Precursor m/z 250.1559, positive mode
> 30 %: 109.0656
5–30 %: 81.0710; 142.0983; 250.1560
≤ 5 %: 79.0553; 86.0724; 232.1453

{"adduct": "[M+H]+", "formula": "C13H19N3O2", "fragments": "142.0983 C6H12N3O+, 109.0656 C7H9O+, 81.0710 C6H9+", "smiles": "CCc1nc(CCNC(=O)C2C3CCCC32)no1", "instrument": "Bruker timsTOF Pro 2", "collision_energy": "20 eV", "ccs": "161.1"}
